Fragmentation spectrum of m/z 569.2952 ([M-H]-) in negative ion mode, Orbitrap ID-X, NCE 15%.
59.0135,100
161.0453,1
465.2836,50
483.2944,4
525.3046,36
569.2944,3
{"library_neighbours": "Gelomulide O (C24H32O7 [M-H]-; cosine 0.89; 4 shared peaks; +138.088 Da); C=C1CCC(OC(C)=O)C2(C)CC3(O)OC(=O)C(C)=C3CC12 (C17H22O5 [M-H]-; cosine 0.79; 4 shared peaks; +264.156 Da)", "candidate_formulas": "C26H49ClF5O3P (-0.6 ppm), C27H45ClFN6O2P (+1.9 ppm), C28H53Cl2FN2S2 (+2.4 ppm), C29H46O11 (-2.7 ppm); 155 CHNOPSFCl formulas within 5 ppm", "formula": "C29H46O11", "fragments": "525.3046 C28H45O9-, 483.2944 C26H43O8-, 465.2836 C26H41O7-, 59.0135 C2H3O2-", "rdbe": "7", "class": "Lipids and lipid-like molecules > Prenol lipids > Terpene glycosides", "smiles": "CC(=CCOC(=O)CC(=O)O)CCC1C(=C)C(OC2OC(CO)C(O)C(O)C2O)CC2C(C)(C)C(O)CCC12C"}
